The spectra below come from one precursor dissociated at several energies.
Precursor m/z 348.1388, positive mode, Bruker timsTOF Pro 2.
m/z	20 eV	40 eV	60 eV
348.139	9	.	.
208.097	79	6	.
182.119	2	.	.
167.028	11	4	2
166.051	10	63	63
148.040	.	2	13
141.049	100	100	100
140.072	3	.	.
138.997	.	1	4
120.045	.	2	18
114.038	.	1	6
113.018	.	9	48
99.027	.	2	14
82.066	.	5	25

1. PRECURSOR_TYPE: [M+H]+
2. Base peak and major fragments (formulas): 208.097 C11H14NO3+, 167.028 C7H7N2OS+, 166.051 C8H8NO3+, 148.040 C8H6NO2+, 141.049 C6H9N2S+, 120.045 C7H6NO+, 113.018 C4H5N2S+
3. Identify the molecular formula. C17H21N3O3S
4. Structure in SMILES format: Cc1[nH]c(C(=O)Nc2nc(C3CC3)cs2)c(C)c1C(=O)OC(C)C
5. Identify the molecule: propan-2-yl 5-[(4-cyclopropyl-1,3-thiazol-2-yl)carbamoyl]-2,4-dimethyl-1H-pyrrole-3-carboxylate
